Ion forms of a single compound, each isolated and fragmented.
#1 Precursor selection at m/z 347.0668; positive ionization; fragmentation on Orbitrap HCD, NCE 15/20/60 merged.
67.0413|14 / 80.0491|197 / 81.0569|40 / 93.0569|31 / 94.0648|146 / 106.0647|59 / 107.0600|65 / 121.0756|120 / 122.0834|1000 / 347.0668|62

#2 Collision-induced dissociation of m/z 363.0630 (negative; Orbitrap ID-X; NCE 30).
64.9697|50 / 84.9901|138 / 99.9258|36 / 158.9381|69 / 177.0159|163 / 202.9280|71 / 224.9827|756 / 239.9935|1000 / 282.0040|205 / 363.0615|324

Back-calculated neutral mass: 364.0701 from 347.0668 as [M+H-H2O]+; 364.0703 from 363.0630 as [M-H]-.
{"formula": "C14H15F3N2O4S", "fragments": "from the [M+H-H2O]+ precursor, 122.0834 C7H10N2+; 121.0756 C7H9N2+; 107.0600 C6H7N2+; 94.0648 C6H8N+; 80.0491 C5H6N+", "smiles": "Cn1cccc1C(O)CNS(=O)(=O)c1ccc(OC(F)(F)F)cc1"}
